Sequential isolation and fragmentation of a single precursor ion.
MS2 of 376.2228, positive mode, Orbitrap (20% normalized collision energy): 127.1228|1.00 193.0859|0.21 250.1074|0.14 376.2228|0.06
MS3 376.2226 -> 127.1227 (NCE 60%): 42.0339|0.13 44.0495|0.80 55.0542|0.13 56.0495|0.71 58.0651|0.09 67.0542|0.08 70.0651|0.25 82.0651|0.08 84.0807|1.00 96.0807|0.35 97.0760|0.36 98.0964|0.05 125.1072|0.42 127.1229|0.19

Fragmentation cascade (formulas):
C20H30N3O4+ -(C13H15NO4)-> C7H15N2+
Question: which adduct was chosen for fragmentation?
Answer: [M+H]+
Question: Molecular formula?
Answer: C20H29N3O4
Question: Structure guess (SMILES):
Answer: CCOc1ccc(C(=O)NCC(=O)N2CCN3CCCC3C2)cc1OCC
Question: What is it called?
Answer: 3,4-diethoxy-N-(2-{octahydropyrrolo[1,2-a]pyrazin-2-yl}-2-oxoethyl)benzamide
